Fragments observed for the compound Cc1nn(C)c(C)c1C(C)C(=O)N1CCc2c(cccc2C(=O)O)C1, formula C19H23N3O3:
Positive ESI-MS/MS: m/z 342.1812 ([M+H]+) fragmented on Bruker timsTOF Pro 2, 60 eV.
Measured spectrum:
strong (>30%): 137.1078
medium (5-30%): 80.0501 81.0577 82.0656 96.0813 109.0765 115.0550 122.0844 123.0920
weak (<5%): 94.0656 121.0762 130.0654
